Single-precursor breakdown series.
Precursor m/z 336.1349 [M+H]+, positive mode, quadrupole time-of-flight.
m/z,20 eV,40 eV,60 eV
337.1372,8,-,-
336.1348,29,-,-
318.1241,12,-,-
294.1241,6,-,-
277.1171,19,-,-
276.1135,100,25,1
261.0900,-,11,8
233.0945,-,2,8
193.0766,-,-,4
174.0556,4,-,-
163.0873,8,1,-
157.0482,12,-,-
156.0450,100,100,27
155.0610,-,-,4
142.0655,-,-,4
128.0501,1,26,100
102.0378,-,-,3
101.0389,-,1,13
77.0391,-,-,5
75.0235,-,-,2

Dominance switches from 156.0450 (C10H6NO+) to 128.0501 (C9H6N+) across the collision energy range.
Q: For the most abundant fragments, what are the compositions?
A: 318.1241 C19H16N3O2+; 276.1135 C17H14N3O+; 156.0450 C10H6NO+; 128.0501 C9H6N+
Q: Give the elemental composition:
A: C19H17N3O3
Q: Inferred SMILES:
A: COc1ccc(NC(C)=O)c(NC(=O)c2cccc3cccnc23)c1
